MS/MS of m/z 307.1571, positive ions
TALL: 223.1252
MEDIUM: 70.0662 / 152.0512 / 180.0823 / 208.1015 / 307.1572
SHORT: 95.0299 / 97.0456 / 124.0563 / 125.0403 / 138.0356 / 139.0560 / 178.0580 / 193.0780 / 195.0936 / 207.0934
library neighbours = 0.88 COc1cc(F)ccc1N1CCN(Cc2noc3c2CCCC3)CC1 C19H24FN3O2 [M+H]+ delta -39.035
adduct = [M+H]+
formula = C15H19FN4O2
smiles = COc1cc(F)ccc1N1CCN(Cc2nnc(C)o2)CC1
instrument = Bruker timsTOF Pro 2
collision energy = stepped 20/40/60 eV
ccs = 166.4
